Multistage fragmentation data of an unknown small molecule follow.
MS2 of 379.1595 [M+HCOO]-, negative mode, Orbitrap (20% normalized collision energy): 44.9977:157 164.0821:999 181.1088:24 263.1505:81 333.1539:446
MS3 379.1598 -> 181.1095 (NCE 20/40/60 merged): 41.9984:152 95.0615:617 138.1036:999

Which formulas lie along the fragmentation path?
C15H22F3N4O4- -(C7H9F3O3)-> C8H13N4O-
What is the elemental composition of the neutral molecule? C14H21F3N4O2. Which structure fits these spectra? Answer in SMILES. Cc1cc(CC(C)NC(=O)N2CCC(O)(C(F)(F)F)CC2)n[nH]1.
